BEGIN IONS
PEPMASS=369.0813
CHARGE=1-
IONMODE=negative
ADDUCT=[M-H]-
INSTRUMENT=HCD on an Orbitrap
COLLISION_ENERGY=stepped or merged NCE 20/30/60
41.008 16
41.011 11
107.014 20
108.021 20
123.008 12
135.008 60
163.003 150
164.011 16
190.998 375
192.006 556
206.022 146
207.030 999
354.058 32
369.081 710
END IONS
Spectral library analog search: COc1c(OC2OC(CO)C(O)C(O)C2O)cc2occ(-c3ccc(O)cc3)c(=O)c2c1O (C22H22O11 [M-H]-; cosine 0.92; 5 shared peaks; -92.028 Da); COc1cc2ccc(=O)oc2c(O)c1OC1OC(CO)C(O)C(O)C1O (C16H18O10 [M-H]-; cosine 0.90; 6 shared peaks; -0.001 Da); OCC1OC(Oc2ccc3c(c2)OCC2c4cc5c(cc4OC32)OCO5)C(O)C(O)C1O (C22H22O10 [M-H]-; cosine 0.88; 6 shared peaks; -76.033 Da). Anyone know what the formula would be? C16H18O10. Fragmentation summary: 207.030 C10H7O5-; 206.022 C10H6O5-; 192.006 C9H4O5-; 190.998 C9H3O5-; 163.003 C8H3O4-. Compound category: Coumarins and derivatives / Coumarin glycosides. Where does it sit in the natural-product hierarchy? Shikimates and Phenylpropanoids > Coumarins > Simple coumarins. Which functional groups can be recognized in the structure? phenol; alcohol; methoxy; glycoside; benzene ring. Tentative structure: COc1cc2ccc(=O)oc2c(OC2OC(CO)C(O)C(O)C2O)c1O. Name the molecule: Fraxin. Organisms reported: Fraxinus ornus, Fraxinus longicuspis, among others.
